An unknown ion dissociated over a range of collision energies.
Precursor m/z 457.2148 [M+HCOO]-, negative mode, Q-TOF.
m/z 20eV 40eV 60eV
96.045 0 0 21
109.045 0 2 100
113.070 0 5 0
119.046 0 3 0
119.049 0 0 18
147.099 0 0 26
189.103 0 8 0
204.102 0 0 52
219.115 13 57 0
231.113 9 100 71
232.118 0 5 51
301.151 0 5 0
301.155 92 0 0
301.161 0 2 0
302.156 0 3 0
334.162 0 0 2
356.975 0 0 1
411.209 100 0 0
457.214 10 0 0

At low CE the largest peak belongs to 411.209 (C24H28FN2O3-); by high CE, 109.045 (C7H6F-) is largest.
Q: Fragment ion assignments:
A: 411.209 C24H28FN2O3-; 301.155 C17H21N2O3-; 231.113 C13H15N2O2-; 204.102 C12H14NO2-; 119.049 C8H7O-; 109.045 C7H6F-; 96.045 C5H6NO-
Q: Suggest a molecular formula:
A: C24H29FN2O3
Q: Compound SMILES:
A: O=C(NC1CCOC(c2ccccc2)C1)N1CCC(O)(Cc2ccc(F)cc2)CC1
